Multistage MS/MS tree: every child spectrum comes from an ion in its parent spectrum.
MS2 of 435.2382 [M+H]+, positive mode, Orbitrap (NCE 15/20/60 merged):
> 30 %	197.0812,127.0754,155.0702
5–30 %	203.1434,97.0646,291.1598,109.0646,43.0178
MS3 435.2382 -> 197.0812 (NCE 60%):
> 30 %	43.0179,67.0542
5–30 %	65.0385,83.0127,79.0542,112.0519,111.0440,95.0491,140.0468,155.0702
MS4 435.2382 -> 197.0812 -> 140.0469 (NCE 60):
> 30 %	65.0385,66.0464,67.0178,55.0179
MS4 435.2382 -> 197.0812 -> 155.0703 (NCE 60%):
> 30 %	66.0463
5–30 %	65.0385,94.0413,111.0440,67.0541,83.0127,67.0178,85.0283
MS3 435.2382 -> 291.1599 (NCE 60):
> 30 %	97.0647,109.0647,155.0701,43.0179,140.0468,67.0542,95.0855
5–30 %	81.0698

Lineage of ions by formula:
C24H35O7+ -(C14H22O3)-> C10H13O4+ -(C3H5O)-> C7H8O3+
C24H35O7+ -(C14H22O3)-> C10H13O4+ -(C2H2O)-> C8H11O3+
C24H35O7+ -(C7H12O3)-> C17H23O4+
- What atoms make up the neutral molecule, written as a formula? C24H34O7
- Biosynthetic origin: Polyketides > Linear polyketides > Open-chain polyketides
- Connectivity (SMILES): COc1c(C)c(C(C)(O)C(O)C(C)=CC(C)=CC2(C)OC(C)C3(C)OC23)oc(=O)c1C
- Name: Verrucosidinol
- Producer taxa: Penicillium aurantiogriseum
